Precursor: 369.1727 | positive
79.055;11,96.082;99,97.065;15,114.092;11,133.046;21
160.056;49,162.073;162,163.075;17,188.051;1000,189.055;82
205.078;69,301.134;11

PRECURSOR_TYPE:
[M+H]+
What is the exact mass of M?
368.1649
Formulas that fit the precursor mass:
C20H21FN4O2 (+1.5 ppm), C9H23F3N6O6 (+6.3 ppm), C15H24N6O3S (+6.4 ppm); 72 CHNOPSFCl formulas within 10 ppm
Formula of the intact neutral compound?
C20H21FN4O2
Elemental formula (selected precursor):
C20H22FN4O2+
Sum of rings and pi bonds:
12
Name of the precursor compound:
rac-4-(4-fluorophenyl)-N-[(1R,2R)-2-hydroxy-4-[(1H-imidazol-1-yl)methyl]cyclopentyl]-1H-pyrrole-3-carboxamide
SMILES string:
O=C(NC1CC(Cn2ccnc2)CC1O)c1c[nH]cc1-c1ccc(F)cc1
Instrument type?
Bruker timsTOF Pro 2
Collision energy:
40 eV
CCS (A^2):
190.7
